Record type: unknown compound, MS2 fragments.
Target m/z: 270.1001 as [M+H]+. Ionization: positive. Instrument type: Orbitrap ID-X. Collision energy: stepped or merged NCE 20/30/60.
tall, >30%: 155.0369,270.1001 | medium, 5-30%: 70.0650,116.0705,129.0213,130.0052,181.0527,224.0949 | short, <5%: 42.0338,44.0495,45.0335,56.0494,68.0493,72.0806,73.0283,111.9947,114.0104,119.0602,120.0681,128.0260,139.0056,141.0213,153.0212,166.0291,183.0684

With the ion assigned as [M+H]+, the free molecule has mass 270.1001 - 1.0073 = 269.0928.
Searched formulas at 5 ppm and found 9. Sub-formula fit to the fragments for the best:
C11H16N3O3P -0.4 ppm, 100%
C12H16ClN3O2 -1.0 ppm, 100%
C9H19NO6S -1.8 ppm, 85%
C7H13F2N5O4 -2.7 ppm, 35%
C12H16ClN3O2 and C11H16N3O3P explain the fragments about equally well. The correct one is C12H16ClN3O2 (-1.0 ppm, RDBE 6).
Top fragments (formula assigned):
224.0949 C11H15ClN3+, loss of formic acid (or H2O + CO) (CH2O2)
181.0527 C9H10ClN2+, loss of C3H7NO2
155.0369 C7H8ClN2+, loss of C5H9NO2
153.0212 C7H6ClN2+, loss of C5H11NO2
129.0213 C5H6ClN2+, loss of C7H11NO2
119.0602 C7H7N2+, loss of C5H10ClNO2
116.0705 C5H10NO2+, loss of C7H7ClN2
70.0650 C4H8N+, loss of C8H9ClN2O2
42.0338 C2H4N+, loss of C10H13ClN2O2
Substructure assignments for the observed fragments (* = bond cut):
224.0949 *C(C)N1CCN(c2ccc(Cl)cn2)CC1
181.0527 *CCN(CC*)c1ccc(Cl)cn1
129.0213 *N(*)c1ccc(Cl)cn1
ID: c1nc(N2CCN(C(C)C(=O)O)CC2)ccc1Cl  FORMULA: C12H16ClN3O2
